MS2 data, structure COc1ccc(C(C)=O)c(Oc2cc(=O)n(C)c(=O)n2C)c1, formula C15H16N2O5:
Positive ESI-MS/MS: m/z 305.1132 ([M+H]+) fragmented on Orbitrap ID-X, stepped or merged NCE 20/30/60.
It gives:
82.0285 58
91.0541 10 C7H7+
95.0490 8 C6H7O+
121.0647 35 C8H9O+
149.0595 23 C9H9O2+
151.0388 33 C8H7O3+
181.0607 17
187.0628 6
191.0575 4
203.0702 6
206.0812 24
215.0577 5 C12H9NO3+
217.0496 13
230.0814 20
287.1030 56 C15H15N2O4+
305.1131 100 C15H17N2O5+
